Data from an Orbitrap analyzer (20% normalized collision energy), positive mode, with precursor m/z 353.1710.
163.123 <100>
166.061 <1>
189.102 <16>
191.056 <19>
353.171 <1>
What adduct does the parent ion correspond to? [M+H]+. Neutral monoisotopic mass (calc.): 352.1648. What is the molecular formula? C18H20N6O2. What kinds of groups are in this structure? urea, pyridine, piperidine, furan. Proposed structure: [nH]1nc(-c2ccco2)nc1CNC(=O)N1CCC(c2ccccn2)CC1.
